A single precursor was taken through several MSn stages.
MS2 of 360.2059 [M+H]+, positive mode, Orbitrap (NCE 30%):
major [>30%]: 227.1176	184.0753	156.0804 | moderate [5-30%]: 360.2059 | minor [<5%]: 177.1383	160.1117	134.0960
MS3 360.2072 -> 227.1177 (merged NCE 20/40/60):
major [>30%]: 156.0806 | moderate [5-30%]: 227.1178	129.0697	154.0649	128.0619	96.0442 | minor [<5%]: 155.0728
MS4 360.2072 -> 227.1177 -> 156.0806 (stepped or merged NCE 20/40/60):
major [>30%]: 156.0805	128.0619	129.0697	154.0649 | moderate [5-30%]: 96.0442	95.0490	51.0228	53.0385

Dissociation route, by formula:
C23H26N3O+ -(C9H11N)-> C14H15N2O+ -(C3H5NO)-> C11H10N+
Molecular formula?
C23H25N3O
Structure, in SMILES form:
O=C(Cc1cccn1-c1ccccc1)NCCN1CCc2ccccc2C1
Which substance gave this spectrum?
2-(1-PHENYL-1H-PYRROL-2-YL)-N-[2-(1,2,3,4-TETRAHYDROISOQUINOLIN-2-YL)ETHYL]ACETAMIDE
